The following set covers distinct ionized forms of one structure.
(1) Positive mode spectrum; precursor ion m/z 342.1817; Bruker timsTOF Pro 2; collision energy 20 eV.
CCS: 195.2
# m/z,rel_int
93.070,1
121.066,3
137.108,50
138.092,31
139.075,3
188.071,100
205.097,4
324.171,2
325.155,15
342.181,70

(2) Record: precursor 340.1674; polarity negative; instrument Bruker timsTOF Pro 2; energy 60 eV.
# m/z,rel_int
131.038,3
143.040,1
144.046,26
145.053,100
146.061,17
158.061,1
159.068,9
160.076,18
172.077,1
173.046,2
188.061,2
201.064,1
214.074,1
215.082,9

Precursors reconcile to 341.1744 from 342.1817 as [M+H]+; 341.1747 from 340.1674 as [M-H]-.
What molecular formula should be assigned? C19H23N3O3. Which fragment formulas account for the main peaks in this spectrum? from the [M+H]+ precursor, 325.155 C19H21N2O3+; 205.097 C11H13N2O2+; 188.071 C11H10NO2+; 138.092 C8H12NO+; 137.108 C8H13N2+. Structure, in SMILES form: C1CC1C1NC(=O)CCC1NC(=O)c1ccc2c(c1)NC(=O)C2(C)C. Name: N-[(2S,3R)-2-cyclopropyl-6-oxopiperidin-3-yl]-3,3-dimethyl-2-oxo-2,3-dihydro-1H-indole-6-carboxamide.
